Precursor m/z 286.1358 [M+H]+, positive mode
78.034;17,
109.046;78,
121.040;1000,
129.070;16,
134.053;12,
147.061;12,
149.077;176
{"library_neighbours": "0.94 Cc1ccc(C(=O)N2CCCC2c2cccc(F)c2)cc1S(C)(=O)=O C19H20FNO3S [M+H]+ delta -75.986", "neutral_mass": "285.1277", "formula": "C16H16FN3O", "diagnostic_ions": "109.046 = fluorobenzyl", "groups": "urea; benzene ring; pyridine; pyrrolidine; aryl fluoride", "smiles": "O=C(Nc1cccnc1)N1CCCC1c1ccc(F)cc1", "instrument": "Bruker timsTOF Pro 2", "collision_energy": "40 eV", "ccs": "167.2"}
